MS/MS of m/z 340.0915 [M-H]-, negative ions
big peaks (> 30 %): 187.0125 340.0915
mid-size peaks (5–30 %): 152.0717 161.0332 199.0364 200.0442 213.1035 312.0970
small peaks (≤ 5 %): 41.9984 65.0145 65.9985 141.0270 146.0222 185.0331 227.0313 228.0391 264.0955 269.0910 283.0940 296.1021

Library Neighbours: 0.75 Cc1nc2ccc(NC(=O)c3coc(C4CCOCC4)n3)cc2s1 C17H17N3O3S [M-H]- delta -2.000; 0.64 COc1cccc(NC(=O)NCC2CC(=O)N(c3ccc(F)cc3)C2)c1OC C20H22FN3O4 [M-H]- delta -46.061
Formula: C15H14F3N3O3
Smiles: O=C(Nc1ccc(C(F)(F)F)nc1)c1coc(C2CCOCC2)n1
Instrument: Orbitrap ID-X, MSn scans merged into one pseudo-MS2
Collision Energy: NCE 20/40/45/60 merged
